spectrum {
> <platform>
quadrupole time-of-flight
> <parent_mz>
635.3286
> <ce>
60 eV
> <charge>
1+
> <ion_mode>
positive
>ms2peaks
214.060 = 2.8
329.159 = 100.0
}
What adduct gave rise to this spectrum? [2M+Na]+
Formula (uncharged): C15H22N4O3
For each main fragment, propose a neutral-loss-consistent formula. 329.159 C15H22N4NaO3+
Substructure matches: urea; morpholine; pyrimidine
Best-matching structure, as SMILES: CC1OCCN(C(=O)NCc2ncc3c(n2)CCOC3)C1C
